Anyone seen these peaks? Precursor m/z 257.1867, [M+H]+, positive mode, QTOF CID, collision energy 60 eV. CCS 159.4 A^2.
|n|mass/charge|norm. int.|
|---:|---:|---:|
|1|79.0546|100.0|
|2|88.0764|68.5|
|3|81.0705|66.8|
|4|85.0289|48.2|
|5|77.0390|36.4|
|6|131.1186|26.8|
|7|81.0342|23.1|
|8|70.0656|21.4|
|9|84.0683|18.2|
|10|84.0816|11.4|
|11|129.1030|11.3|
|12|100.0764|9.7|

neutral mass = 256.1787
formula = C13H24N2O3
fragments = 88.0764 C4H10NO+; 85.0289 C4H5O2+; 81.0705 C6H9+; 79.0546 C6H7+; 77.0390 C6H5+
smiles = O=C(CCC1CCCO1)N1CCN(CCO)CC1
